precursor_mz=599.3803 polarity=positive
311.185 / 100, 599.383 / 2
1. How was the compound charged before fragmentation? [2M+Na]+
2. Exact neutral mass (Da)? 288.1950
3. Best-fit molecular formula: C16H24N4O
4. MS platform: Bruker timsTOF Pro 2
5. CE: 20 eV
6. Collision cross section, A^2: 238.7
